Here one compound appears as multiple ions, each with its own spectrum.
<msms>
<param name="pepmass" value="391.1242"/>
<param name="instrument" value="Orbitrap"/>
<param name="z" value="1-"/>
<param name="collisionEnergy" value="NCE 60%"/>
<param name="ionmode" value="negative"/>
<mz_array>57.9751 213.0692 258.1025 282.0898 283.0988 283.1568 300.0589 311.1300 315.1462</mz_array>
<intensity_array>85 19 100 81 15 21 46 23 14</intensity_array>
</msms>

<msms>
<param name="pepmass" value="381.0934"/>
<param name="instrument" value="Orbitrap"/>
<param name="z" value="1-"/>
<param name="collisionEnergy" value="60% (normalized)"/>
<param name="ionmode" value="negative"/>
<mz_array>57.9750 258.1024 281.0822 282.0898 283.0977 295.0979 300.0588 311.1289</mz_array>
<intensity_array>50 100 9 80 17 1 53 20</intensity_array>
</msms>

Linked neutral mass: 346.1260 from 391.1242 as [M+HCOO]-; 346.1240 from 381.0934 as [M+Cl]-
FORMULA	C20H18N4S
FRAGMENTS	from the [M+HCOO]- precursor, 300.0589 C18H10N3S-; 258.1025 C17H12N3-; 57.9751 CNS-
SMILES	CCNC(=S)Nc1ccc(-c2nccc3c2[nH]c2ccccc23)cc1
NAME	N-[4-(9H-beta-carbolin-1-yl)phenyl]-N'-ethylthiourea
